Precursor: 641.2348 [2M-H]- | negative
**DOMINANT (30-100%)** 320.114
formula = C16H19NO6
instrument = Bruker timsTOF Pro 2
collision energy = 20 eV
ccs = 238.3
